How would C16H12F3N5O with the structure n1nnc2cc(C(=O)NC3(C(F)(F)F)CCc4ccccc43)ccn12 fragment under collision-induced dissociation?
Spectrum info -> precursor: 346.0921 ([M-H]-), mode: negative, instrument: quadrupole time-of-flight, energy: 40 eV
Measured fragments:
248.084 ... 120 / 221.071 ... 28 / 206.060 ... 62 / 205.077 ... 33 / 156.045 ... 157 [C10H6NO-] / 133.028 ... 96 / 132.020 ... 31 [C6H2N3O-] / 128.050 ... 74 [C9H6N-] / 106.017 ... 60 / 91.031 ... 999 / 90.022 ... 146 / 89.015 ... 120 / 68.997 ... 146 [CF3-]
